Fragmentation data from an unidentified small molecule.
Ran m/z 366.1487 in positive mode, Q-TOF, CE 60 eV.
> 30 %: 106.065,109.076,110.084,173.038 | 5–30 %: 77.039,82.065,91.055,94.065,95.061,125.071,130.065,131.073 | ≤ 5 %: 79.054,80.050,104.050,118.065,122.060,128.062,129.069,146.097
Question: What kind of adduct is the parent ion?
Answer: [M+H]+
Question: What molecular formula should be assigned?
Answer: C17H23N3O4S
Question: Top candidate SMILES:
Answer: c1(CC(CC)C(=O)O)ccc(NS(=O)(=O)c2c(C)nn(C)c2C)cc1
